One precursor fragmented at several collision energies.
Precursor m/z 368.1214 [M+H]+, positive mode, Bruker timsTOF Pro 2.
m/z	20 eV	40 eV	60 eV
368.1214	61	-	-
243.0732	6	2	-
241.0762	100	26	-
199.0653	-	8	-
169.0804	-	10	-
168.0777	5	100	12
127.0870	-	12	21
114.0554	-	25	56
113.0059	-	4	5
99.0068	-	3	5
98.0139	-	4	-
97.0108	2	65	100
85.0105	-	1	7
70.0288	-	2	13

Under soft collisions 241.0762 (C9H13N4O2S+) leads; under hard collisions 97.0108 (C5H5S+) leads.
- MS2 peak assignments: 241.0762 C9H13N4O2S+; 97.0108 C5H5S+; 70.0288 C3H4NO+
- Best-fit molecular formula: C15H21N5O2S2
- Give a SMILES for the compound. CN(Cc1ccsc1)C(=O)CSc1nnc(N2CCOCC2)n1C
